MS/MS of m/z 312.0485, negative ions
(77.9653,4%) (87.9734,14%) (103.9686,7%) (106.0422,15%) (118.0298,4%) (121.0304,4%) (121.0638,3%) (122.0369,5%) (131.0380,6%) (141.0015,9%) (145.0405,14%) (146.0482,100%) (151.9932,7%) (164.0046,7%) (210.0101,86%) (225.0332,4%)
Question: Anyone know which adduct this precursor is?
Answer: [M-H]-
Question: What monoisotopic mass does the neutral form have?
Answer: 313.0555
Question: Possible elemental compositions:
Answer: C12H15N3O3S2 (+0.9 ppm), C20H11NOS (-1.1 ppm), C14H10F3NO4 (-1.3 ppm); 65 CHNOPSFCl formulas within 10 ppm
Question: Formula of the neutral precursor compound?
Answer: C12H15N3O3S2
Question: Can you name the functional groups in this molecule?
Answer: methoxy; sulfonamide; benzene ring
Question: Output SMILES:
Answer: CCc1nnc(NS(=O)(=O)c2ccc(OC)cc2C)s1
Question: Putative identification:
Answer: N-(5-ethyl-1,3,4-thiadiazol-2-yl)-4-methoxy-2-methylbenzene-1-sulfonamide
Question: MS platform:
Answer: Bruker timsTOF Pro 2
Question: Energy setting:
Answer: 60 eV
Question: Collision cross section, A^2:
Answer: 259.6
